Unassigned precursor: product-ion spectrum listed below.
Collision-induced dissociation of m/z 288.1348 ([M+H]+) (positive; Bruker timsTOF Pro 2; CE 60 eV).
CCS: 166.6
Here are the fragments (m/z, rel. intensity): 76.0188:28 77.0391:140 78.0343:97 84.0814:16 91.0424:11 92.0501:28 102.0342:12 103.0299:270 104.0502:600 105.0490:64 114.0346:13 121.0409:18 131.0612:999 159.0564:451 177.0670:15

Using [M+H]+, the arithmetic 288.1348 - 1.0073 gives 287.1275 Da for M.
We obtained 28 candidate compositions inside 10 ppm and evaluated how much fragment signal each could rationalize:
C8H17N9OS -0.5 ppm, 83%
C15H17N3O3 +1.9 ppm, 98%
C8H14FN9O2 +7.2 ppm, 97%
Equal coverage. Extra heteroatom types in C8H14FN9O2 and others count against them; C15H17N3O3 stands (+1.9 ppm, RDBE 9).
What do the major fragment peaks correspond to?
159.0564 C9H7N2O+, loss of C6H11NO2
131.0612 C8H7N2+, loss of C7H11NO3
104.0502 C7H6N+, loss of C8H12N2O3
78.0343 C5H4N+, loss of C10H14N2O3
77.0391 C6H5+, loss of C9H13N3O3
Fragment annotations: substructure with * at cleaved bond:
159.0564 *C(=O)c1cn2c(C)cccc2n1
131.0612 *c1cn2c(C)cccc2n1
Confirmed: n12cc(C(=O)N3CCCCC3C(=O)O)nc1cccc2C (C15H17N3O3).
